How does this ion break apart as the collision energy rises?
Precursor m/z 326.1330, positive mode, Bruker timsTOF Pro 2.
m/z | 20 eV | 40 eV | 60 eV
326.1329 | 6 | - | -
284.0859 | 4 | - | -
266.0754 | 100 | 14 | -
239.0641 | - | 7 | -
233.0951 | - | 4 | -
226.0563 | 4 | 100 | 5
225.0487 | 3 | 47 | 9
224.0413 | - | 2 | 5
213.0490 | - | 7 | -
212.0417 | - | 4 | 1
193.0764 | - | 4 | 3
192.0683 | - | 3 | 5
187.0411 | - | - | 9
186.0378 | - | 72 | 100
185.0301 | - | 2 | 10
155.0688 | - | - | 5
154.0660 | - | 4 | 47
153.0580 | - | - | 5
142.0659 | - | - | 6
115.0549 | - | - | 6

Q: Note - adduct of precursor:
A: [M+H]+
Q: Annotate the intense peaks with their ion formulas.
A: 266.0754 C15H12N3S+, 226.0563 C13H10N2S+, 225.0487 C13H9N2S+, 154.0660 C11H8N+
Q: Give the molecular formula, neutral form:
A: C18H19N3OS
Q: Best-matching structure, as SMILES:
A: CC(C)OCc1nc(-c2cn(CCC#N)c3ccccc23)cs1
